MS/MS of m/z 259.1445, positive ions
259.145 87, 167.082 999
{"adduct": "[M+H]+", "neutral_mass": "258.1368", "candidate_formulas": "C15H18N2O2 (+1.5 ppm), C12H19FN2O3 (-2.9 ppm), C10H19ClN6 (+4.8 ppm), C14H23ClO2 (-5.6 ppm); 13 CHNOPSFCl formulas within 10 ppm", "formula": "C15H18N2O2", "smiles": "C#CCC(OC(=O)c1ccnc(N(C)C)c1)C1CC1", "instrument": "Bruker timsTOF Pro 2", "collision_energy": "20 eV", "ccs": "164.9"}
